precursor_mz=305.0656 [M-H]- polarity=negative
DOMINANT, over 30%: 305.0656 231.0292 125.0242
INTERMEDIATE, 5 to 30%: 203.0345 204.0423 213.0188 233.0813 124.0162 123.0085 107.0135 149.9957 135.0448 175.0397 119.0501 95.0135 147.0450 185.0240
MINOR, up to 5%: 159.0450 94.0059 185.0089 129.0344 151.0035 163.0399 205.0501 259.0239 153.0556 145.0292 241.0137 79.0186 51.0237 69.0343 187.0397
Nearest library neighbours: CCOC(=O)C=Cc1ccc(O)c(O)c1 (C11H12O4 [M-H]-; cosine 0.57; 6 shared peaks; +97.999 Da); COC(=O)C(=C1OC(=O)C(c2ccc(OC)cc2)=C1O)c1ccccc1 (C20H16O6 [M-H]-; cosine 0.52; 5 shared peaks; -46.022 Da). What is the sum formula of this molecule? C15H14O7. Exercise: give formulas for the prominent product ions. 231.0292 C12H7O5-, 203.0345 C11H7O4-, 125.0242 C6H5O3-. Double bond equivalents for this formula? 9. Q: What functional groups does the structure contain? ester, ketone, phenol, benzene ring, furan. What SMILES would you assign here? CCOC(=O)c1ccc(CC(=O)c2ccc(O)c(O)c2O)o1. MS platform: Orbitrap ID-X, MSn scans merged into one pseudo-MS2. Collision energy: NCE 20/30/40/60 merged.
